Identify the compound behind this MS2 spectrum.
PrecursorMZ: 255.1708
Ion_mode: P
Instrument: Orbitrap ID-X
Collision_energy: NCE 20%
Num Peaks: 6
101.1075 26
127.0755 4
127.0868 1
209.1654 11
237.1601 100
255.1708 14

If [M+H]+ is correct, the neutral compound is 255.1708 - 1.0073 = 254.1635 Da.
Exam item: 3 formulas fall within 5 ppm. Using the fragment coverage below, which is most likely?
C13H22N2O3 +1.9 ppm, 100%
C10H23FN2O4 -2.6 ppm, 18%
C11H24F2N2S +2.7 ppm, 18%
Most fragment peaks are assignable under C13H22N2O3, so it is kept (+1.9 ppm, RDBE 4).
Product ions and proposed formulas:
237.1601 C13H21N2O2+, loss of water (H2O)
209.1654 C12H21N2O+, loss of formic acid (or H2O + CO) (CH2O2)
127.0755 C7H11O2+, loss of C6H12N2O
101.1075 C5H13N2+, loss of C8H10O3
It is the C13H22N2O3 compound drawn as C(C(=O)N1CCN(C)CC1)C1(C(=O)O)CCCC1.
